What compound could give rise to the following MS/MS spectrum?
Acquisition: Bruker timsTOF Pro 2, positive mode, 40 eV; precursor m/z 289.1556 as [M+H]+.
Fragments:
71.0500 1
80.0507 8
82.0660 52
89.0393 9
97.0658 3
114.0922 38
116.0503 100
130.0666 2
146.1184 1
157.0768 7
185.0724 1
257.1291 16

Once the [M+H]+ adduct is accounted for, M = 289.1556 - 1.0073 = 288.1483 Da.
We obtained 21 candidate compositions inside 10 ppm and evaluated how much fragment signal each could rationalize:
C9H20N8OS +0.9 ppm, 57%
C16H20N2O3 +3.2 ppm, 100%
C14H17FN6 -5.4 ppm, 91%
Flag: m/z 257.1291 has no C14H17FN6-derived formula; C16H20N2O3 gives C15H17N2O2+.
best_formula=C16H20N2O3 ppm_error=+3.2 rdbe=8
How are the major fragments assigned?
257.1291 C15H17N2O2+, loss of methanol (CH4O)
116.0503 C8H6N+, loss of C8H15NO3
114.0922 C6H12NO+, loss of C10H9NO2
89.0393 C7H5+, loss of C9H16N2O3
82.0660 C5H8N+, loss of C11H13NO3
Fragment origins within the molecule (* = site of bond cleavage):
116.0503 *Cc1ccc(C#N)cc1
89.0393 *Cc1ccc(*)cc1
Formula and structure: C16H20N2O3; COCC1CC(OC)CN1C(=O)Cc1ccc(C#N)cc1
Why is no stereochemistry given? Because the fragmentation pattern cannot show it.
